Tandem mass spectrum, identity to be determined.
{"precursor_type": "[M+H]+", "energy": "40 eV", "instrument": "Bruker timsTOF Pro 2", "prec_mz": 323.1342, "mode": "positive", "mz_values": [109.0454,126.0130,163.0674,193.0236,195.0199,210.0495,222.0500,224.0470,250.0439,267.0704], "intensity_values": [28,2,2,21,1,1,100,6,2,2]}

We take [M+H]+, so the intact neutral weighs 323.1342 - 1.0073 = 322.1269 Da.
Accurate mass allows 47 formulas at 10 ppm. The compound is C15H19FN4OS (+1.7 ppm, 8 rings plus double bonds).
Annotated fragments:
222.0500 C10H9FN3S+, loss of C5H11NO
193.0236 C9H6FN2S+, loss of C6H14N2O
109.0454 C7H6F+, loss of C8H14N4OS; fluorobenzyl
Pieces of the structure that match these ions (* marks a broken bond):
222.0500 *CNc1nnc(Cc2ccc(F)cc2)s1
193.0236 *c1nnc(Cc2ccc(F)cc2)s1
109.0454 *Cc1ccc(F)cc1
This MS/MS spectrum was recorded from n1nc(NCC(=O)NC(C)(C)C)sc1Cc1ccc(F)cc1, which has the formula C15H19FN4OS.
